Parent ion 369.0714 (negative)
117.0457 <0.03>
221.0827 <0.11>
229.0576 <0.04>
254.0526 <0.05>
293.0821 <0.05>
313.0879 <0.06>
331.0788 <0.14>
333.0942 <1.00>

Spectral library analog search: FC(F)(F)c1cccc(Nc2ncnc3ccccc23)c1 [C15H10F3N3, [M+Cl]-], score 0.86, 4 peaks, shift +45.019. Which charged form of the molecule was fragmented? [M+Cl]-. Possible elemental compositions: C15H21Cl2FN2O (+1.5 ppm), C13H19F5O2S (-1.8 ppm), C14H15FN6OS (+2.4 ppm), C19H12F2N4 (-3.0 ppm), C18H20Cl2N2 (+4.9 ppm); 41 CHNOPSFCl formulas within 5 ppm. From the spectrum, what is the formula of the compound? C19H12F2N4. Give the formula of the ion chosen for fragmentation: C19H12ClF2N4-. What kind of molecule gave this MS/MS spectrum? Diazines / Pyrimidines and pyrimidine derivatives. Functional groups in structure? aniline nitrogen; benzene ring; pyridine; pyrimidine; aryl fluoride. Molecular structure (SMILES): Fc1ccc(Nc2nc(-c3ccncc3)nc3ccccc23)cc1F. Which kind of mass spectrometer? Orbitrap ID-X, MSn scans merged into one pseudo-MS2. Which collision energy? stepped or merged NCE 15/20/40/60.
